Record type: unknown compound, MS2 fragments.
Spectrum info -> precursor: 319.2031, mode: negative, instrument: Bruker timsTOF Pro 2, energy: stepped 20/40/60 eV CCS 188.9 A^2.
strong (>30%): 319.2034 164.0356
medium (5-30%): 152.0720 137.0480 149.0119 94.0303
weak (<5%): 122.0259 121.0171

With [M-H]- as the ion type, we get M = 319.2031 + 1.0073 = 320.2104.
15 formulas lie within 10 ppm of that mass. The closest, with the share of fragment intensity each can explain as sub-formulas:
C18H28N2O3 +1.2 ppm, 76%
C16H30F2N2S +1.9 ppm, 43%
C12H29N6O2P +4.4 ppm, 30%
C11H25FN8O2 +6.0 ppm, 53%
Of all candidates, C18H28N2O3 explains the product ions best (+1.2 ppm, RDBE 6).
Can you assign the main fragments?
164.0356 C8H6NO3-, loss of C10H21N
152.0720 C8H10NO2-, loss of C10H17NO
137.0480 C7H7NO2-, loss of C11H20NO
94.0303 C5H4NO-, loss of C13H23NO2
Annotated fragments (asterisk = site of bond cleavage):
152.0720 *Nc1cc(OC)cc(OC)c1
Match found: C18H28N2O3 / COc1cc(NC(=O)CNC2CCC(C)C(C)C2)cc(OC)c1
